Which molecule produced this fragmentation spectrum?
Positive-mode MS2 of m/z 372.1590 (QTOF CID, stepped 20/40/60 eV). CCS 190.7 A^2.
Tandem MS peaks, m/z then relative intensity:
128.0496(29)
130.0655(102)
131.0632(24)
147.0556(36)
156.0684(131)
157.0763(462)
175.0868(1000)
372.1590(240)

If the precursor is [M+H]+, then M = 372.1590 - 1.0073 = 371.1517 Da.
Elemental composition C19H22ClN5O (+1.2 ppm, RDBE 11), picked from 76 formulas within 10 ppm.
Taking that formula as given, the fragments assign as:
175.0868 C10H11N2O+, loss of C9H12ClN3
157.0763 C10H9N2+, loss of C9H14ClN3O
156.0684 C10H8N2+, loss of C9H15ClN3O
147.0556 C8H7N2O+, loss of C11H16ClN3
130.0655 C9H8N+, loss of C10H15ClN4O
Substructures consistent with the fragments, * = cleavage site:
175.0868 *C(=O)c1cccnc1N1CCCC1
Our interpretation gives 1-(3-chloropyridin-4-yl)-4-[2-(pyrrolidin-1-yl)pyridine-3-carbonyl]piperazine (C19H22ClN5O): O=C(c1cccnc1N1CCCC1)N1CCN(c2ccncc2Cl)CC1
